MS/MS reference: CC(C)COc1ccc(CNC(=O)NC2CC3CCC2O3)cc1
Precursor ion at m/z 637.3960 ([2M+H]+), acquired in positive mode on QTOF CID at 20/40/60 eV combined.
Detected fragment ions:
#m/z,intensité,attribution
107.0496,24,C7H7O+
163.1124,26,C11H15O+
169.0979,10,C8H13N2O2+
319.2022,100,C18H27N2O3+
